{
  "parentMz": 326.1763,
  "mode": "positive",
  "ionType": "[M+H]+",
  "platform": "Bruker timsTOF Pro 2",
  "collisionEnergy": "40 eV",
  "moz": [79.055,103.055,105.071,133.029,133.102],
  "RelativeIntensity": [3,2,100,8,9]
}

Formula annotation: C20H23NO3
Structural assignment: c1(C(C)CN2CCOc3c(cccc3C(=O)O)C2)ccc(C)cc1
